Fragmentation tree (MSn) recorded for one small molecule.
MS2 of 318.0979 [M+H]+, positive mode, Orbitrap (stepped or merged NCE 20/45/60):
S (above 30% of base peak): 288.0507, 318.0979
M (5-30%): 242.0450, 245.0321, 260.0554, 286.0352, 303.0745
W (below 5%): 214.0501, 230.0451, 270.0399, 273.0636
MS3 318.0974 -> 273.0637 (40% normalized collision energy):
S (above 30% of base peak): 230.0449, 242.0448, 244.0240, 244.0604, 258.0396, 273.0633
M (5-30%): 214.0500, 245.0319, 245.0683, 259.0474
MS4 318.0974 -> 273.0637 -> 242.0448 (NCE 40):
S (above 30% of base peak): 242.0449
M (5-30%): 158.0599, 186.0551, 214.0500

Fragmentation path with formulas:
C16H16NO6+ -(C2H5O)-> C14H11NO5+ -(CH3O)-> C13H8NO4+
- Formula: C16H15NO6
- Compound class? Organoheterocyclic compounds > Quinolines and derivatives > Benzoquinolines
- Biosynthetic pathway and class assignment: Alkaloids > Anthranilic acid alkaloids > Acridone alkaloids
- In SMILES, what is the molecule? c12c(OC)c(O)ccc1c(=O)c1c(O)cc(O)c(OC)c1n2C
- Assigned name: buxifoliadine-H
- Which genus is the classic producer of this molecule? Atalantia
